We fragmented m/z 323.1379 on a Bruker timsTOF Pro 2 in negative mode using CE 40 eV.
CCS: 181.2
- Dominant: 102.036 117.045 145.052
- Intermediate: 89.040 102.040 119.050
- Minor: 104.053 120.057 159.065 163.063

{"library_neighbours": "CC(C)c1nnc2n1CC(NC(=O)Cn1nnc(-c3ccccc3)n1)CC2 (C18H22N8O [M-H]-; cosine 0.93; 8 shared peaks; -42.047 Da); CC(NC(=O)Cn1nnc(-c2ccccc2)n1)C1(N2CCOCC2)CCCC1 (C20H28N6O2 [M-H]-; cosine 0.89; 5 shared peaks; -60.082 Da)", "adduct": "[M-H]-", "formula": "C15H16N8O", "fragments": "145.052 C7H5N4-; 120.057 C6H6N3-", "groups": "amide, benzene ring", "smiles": "O=C(Cn1nnc(-c2ccccc2)n1)NC1CCc2ncnn2C1", "name": "2-(5-phenyl-2H-1,2,3,4-tetrazol-2-yl)-N-{5H,6H,7H,8H-[1,2,4]triazolo[1,5-a]pyridin-6-yl}acetamide"}
